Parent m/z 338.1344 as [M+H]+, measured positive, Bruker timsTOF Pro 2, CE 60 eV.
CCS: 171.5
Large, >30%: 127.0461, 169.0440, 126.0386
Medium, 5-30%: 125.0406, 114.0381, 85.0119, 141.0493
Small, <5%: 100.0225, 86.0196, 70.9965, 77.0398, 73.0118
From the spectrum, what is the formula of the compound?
C16H20FN3O2S
Which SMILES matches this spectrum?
CCOc1ccc(CNC(=O)NCc2sc(C)nc2C)cc1F
